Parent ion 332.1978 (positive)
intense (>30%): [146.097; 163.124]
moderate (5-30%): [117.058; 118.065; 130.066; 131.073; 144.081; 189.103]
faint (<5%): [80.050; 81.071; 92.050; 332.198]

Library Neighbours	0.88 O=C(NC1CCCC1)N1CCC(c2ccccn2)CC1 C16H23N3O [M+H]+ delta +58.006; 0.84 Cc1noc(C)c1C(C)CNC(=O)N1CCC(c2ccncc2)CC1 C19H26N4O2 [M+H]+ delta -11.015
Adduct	[M+H]+
Candidate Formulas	C9H27FN7O3P (+2.5 ppm), C18H25N3O3 (+2.8 ppm), C16H22FN7 (-4.7 ppm), C13H26ClN7O (+5.4 ppm), C13H23F2N7O (-8.1 ppm); 23 CHNOPSFCl formulas within 10 ppm
Formula	C18H25N3O3
Fragments	189.103 C11H13N2O+, 163.124 C10H15N2+, 146.097 C10H12N+, 118.065 C8H8N+, 117.058 C8H7N+
Rdbe	8
Smiles	O=C(NC1CCC(C(=O)O)CC1)NC(c1ccccn1)C1CCC1
Instrument	Bruker timsTOF Pro 2
Collision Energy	stepped 20/40/60 eV
Ccs	186.2
